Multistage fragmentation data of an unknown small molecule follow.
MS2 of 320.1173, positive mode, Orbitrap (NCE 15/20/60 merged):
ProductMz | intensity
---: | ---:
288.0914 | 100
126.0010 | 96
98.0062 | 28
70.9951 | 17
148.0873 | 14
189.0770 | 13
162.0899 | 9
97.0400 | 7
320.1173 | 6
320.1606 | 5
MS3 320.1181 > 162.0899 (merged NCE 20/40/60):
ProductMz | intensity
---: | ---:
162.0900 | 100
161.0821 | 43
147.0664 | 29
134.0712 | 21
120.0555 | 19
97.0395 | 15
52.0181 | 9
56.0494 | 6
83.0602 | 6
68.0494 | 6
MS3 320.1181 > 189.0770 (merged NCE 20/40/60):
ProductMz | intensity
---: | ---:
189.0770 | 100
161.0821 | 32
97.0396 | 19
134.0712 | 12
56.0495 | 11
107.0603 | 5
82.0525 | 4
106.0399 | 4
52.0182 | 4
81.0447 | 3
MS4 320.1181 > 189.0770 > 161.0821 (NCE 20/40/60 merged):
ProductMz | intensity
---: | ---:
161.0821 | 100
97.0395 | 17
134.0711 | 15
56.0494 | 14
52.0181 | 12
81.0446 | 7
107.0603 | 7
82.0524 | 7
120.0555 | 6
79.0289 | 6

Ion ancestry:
C14H18N5O2S+ -(C6H8NO2S)-> C8H10N4+
C14H18N5O2S+ -(C5H9NOS)-> C9H9N4O+ -(CO)-> C8H9N4+
What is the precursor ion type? [M+H]+. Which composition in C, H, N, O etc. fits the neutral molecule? C14H17N5O2S. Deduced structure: c1(COC)ncsc1C(=O)N1CCN(c2cnccn2)CC1.
